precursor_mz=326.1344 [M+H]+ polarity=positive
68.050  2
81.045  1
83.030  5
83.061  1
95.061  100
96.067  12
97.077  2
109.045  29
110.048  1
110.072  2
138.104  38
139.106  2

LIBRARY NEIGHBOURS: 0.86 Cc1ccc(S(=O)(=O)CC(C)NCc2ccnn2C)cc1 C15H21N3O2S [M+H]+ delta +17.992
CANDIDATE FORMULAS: C15H17F6N (+1.9 ppm), C15H20FN3O2S (+3.4 ppm), C12H21F6NS (-8.5 ppm), C7H19ClF3N7O2 (+9.3 ppm); 46 CHNOPSFCl formulas within 10 ppm
FORMULA: C15H20FN3O2S
FRAGMENTS: 109.045 C7H6F+
SMILES: Cc1cc(F)ccc1S(=O)(=O)N(Cc1cnn(C)c1)C(C)C
INSTRUMENT: Bruker timsTOF Pro 2
COLLISION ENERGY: 60 eV
